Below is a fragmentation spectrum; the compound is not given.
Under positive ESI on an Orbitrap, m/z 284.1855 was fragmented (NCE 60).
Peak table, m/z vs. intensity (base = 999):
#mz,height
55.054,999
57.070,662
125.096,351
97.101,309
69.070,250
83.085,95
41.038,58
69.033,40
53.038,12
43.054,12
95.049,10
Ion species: [M+H]+. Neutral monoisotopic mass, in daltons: 283.1784. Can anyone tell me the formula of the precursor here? C15H26NO4+. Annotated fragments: 125.096 C8H13O+; 97.101 C7H13+; 69.070 C5H9+; 57.070 C4H9+; 55.054 C4H7+. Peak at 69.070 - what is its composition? C5H9+. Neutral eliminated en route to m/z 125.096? C7H13NO3. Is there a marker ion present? 57.070 = butyl cation. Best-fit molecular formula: C15H25NO4. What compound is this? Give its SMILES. COC(=O)C1(NC(=O)C2C(C)(C)C2(C)C)CCOCC1. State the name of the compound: methyl 4-(2,2,3,3-tetramethylcyclopropaneamido)oxane-4-carboxylate.
